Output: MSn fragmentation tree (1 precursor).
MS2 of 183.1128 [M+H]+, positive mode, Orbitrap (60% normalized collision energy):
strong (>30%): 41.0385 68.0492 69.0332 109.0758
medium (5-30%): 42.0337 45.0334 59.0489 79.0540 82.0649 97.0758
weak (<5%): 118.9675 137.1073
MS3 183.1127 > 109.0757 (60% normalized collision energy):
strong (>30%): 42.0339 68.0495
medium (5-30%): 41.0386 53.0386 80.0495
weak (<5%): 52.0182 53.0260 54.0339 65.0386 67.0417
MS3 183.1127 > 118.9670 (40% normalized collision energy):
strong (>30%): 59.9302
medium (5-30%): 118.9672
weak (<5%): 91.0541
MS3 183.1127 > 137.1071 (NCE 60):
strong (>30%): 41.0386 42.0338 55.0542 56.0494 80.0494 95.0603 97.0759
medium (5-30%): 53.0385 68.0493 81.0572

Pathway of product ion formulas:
C9H15N2O2+ -(C3H6O2)-> C6H9N2+
C9H15N2O2+ -(CH2O2)-> C8H13N2+
Deduce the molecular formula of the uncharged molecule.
C9H14N2O2
Connectivity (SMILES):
Cc1cc(C)n(CC(C)C(=O)O)n1
